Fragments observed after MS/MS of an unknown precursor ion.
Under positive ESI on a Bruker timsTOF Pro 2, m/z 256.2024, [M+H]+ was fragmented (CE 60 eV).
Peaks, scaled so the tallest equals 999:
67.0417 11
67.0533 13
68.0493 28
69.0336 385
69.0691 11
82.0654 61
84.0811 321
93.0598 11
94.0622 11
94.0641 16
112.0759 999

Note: [M+H]+ assumed; M = 256.2024 - 1.0073 = 255.1951 Da.
There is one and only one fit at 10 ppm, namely C13H25N3O2 (error +1.7 ppm, RDBE 3).
Main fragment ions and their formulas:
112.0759 C6H10NO+, loss of C7H16N2O
84.0811 C5H10N+, loss of C8H16N2O2
82.0654 C5H8N+, loss of C8H18N2O2
69.0336 C4H5O+, loss of C9H21N3O
The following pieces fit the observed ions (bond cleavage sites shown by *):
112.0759 *CCN1CCCC1=O
84.0811 *CC(*)CN(C)C
82.0654 *CC(*)CN(C)C
69.0336 *CCCC(*)=O
It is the C13H25N3O2 compound drawn as CN(C)CC1CN(CCN2CCCC2=O)CCO1.
